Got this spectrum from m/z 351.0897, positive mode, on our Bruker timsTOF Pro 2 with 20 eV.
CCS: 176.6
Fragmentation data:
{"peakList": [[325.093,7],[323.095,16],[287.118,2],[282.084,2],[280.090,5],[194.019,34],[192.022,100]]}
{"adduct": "[M+H-NH3]+", "neutral_losses": "CO (carbon monoxide) to 323.095", "formula": "C20H18ClN3O2", "rdbe": "13", "groups": "amide; benzene ring; indole; aryl chloride", "smiles": "Cn1c(C(=O)N2Cc3ccccc3CC2C(N)=O)c(Cl)c2ccccc21"}
